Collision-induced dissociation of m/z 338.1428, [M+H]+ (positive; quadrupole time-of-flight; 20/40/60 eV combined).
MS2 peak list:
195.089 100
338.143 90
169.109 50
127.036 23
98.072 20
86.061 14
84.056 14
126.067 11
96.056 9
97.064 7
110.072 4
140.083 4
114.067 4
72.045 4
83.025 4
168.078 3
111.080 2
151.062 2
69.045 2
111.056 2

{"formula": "C15H17F2N5O2", "smiles": "Cn1cnnc1C1CN(C(=O)NCc2cc(F)ccc2F)CCO1"}
